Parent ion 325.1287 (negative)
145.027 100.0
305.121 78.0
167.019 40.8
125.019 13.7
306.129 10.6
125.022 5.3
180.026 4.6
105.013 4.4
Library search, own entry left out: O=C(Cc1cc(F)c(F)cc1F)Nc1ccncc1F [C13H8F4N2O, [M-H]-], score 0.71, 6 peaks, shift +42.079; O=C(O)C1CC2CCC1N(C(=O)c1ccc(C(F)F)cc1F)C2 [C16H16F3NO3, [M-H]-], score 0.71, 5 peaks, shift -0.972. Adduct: [M-H]-. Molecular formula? C15H17F3N4O. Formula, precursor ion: C15H16F3N4O-. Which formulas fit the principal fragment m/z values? 306.129 C15H16F2N4O-; 305.121 C15H15F2N4O-; 180.026 C9H4F2NO-; 145.027 C7H4F3-; 125.019 C7H3F2-. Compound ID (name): N-{[4-methyl-5-(propan-2-yl)-4H-1,2,4-triazol-3-yl]methyl}-2-(2,4,5-trifluorophenyl)acetamide. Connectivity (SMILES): CC(C)c1nnc(CNC(=O)Cc2cc(F)c(F)cc2F)n1C. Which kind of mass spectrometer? Bruker timsTOF Pro 2. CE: 20/40/60 eV combined. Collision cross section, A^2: 183.1.
